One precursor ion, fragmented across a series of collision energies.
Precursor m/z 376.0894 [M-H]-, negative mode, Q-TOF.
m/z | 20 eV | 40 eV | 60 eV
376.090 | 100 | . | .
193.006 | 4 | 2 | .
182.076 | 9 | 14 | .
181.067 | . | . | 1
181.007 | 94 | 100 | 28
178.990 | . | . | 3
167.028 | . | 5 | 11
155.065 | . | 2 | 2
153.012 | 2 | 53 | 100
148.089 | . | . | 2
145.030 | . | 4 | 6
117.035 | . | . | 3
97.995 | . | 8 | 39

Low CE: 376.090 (C18H19ClN3O2S-) most intense. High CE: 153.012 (C6H5N2OS-) most intense.
Candidate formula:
C18H20ClN3O2S
Connectivity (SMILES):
O=C(Nc1ncc(C2CCNCC2)s1)C1COc2ccc(Cl)cc2C1
